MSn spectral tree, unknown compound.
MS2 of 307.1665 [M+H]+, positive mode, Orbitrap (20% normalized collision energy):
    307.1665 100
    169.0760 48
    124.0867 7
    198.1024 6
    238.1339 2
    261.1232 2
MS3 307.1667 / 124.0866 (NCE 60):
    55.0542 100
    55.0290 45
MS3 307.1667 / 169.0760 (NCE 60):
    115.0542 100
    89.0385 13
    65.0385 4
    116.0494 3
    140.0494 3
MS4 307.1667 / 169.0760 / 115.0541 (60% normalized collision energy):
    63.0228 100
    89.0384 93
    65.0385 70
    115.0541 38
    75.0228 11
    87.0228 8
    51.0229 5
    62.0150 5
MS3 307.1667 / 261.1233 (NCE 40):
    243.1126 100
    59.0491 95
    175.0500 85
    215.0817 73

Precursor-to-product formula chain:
C17H19N6+, minus C11H9N3 gives C6H10N3+
C17H19N6+, minus C6H10N4 gives C11H9N2+, minus C2H2N2 gives C9H7+
1. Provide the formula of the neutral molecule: C17H18N6
2. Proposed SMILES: c1ncc(-c2ccc(CN3CC(Cn4cncn4)C3)cc2)cn1
